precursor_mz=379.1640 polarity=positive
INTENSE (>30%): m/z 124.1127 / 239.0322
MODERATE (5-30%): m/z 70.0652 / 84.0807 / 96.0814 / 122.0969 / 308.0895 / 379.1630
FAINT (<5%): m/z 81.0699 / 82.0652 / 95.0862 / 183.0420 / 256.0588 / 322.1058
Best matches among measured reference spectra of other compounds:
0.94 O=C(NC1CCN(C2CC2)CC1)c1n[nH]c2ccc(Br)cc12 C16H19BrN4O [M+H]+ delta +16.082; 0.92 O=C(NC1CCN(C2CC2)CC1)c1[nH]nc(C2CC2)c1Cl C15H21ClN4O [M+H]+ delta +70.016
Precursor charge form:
[M+H]+
What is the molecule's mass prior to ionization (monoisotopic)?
378.1555
Formulas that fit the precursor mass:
C12H20F2N8O4 (-2.2 ppm), C20H21F3N2O2 (+3.2 ppm), C14H26F4N2O3S (-8.7 ppm), C14H27ClN6O2S (-9.9 ppm); 100 CHNOPSFCl formulas within 10 ppm
Provide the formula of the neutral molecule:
C20H21F3N2O2
Identify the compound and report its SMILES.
O=C(NC1CCN(C2CC2)CC1)c1ccc(-c2cccc(C(F)(F)F)c2)o1
Which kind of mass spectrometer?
Bruker timsTOF Pro 2
CE:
40 eV
CCS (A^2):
194.5
